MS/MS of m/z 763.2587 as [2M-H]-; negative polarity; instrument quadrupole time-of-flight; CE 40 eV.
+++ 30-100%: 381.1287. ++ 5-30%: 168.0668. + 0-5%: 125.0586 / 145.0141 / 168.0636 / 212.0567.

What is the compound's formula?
C18H20F2N2O5
Report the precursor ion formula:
C36H39F4N4O10-
Assign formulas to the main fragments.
168.0668 C8H10NO3-
Canonical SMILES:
O=C(O)C1CCC(NC(=O)N2CC3Oc4c(F)ccc(F)c4OC3C2)CC1
